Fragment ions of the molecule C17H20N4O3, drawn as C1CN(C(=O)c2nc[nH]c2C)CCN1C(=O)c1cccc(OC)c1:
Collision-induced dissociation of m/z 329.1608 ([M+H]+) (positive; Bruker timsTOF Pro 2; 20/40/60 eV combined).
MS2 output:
major (above 30% of base peak)	107.049 109.040 135.044 221.129 329.161
moderate (5-30%)	77.039 92.026
minor (below 5%)	79.055 81.045 193.109
